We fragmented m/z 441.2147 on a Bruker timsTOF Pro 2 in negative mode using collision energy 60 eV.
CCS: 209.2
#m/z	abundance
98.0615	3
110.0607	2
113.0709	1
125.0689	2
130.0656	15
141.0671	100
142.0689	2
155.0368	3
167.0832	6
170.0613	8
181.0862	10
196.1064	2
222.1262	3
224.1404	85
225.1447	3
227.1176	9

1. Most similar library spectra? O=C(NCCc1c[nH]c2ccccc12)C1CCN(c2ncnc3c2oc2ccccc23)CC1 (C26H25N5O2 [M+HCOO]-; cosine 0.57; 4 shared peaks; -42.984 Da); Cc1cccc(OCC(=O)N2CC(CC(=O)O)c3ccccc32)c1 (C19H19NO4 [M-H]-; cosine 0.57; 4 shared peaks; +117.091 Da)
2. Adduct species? [M+HCOO]-
3. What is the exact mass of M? 396.2161
4. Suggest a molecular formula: C22H28N4O3
5. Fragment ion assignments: 224.1404 C11H18N3O2-, 141.0671 C6H9N2O2-, 130.0656 C9H8N-
6. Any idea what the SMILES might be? Cc1cn(CC(=O)N(CCNC(=O)C2CCC(=O)N2C)C2CC2)c2ccccc12
